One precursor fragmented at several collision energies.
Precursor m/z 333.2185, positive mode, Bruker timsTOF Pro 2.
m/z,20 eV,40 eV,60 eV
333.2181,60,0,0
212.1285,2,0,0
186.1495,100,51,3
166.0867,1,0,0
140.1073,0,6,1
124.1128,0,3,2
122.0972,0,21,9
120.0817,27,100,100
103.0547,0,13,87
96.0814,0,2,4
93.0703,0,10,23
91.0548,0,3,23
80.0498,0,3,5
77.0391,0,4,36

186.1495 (C10H20NO2+) rules the low-energy spectrum, and 120.0817 (C8H10N+) rules the high-energy one.
Question: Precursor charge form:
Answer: [M+H]+
Question: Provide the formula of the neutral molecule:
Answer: C19H28N2O3
Question: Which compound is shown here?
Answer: (2S)-2-amino-1-{1-ethoxy-3-hydroxy-7-azaspiro[3.5]nonan-7-yl}-3-phenylpropan-1-one
Question: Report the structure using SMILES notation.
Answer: O=C(C(N)Cc1ccccc1)N1CCC2(CC1)C(O)CC2OCC
